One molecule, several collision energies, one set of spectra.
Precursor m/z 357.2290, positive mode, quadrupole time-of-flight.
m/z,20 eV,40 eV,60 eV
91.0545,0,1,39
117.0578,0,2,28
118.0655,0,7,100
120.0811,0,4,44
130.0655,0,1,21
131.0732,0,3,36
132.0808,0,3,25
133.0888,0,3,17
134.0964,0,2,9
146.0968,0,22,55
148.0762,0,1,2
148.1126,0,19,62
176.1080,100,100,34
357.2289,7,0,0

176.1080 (C11H14NO+) rules the low-energy spectrum, and 118.0655 (C8H8N+) rules the high-energy one.
What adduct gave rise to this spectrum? [M+H]+. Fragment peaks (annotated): 176.1080 C11H14NO+, 148.1126 C10H14N+, 146.0968 C10H12N+, 133.0888 C9H11N+, 132.0808 C9H10N+, 131.0732 C9H9N+, 130.0655 C9H8N+, 120.0811 C8H10N+. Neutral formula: C20H28N4O2. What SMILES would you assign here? C(C1CC(O)C(NCc2ccccc2N2CCOCC2)C1)n1cccn1. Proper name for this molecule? rac-(1R,2R)-2-({[2-(morpholin-4-yl)phenyl]methyl}amino)-4-[(1H-pyrazol-1-yl)methyl]cyclopentan-1-ol.
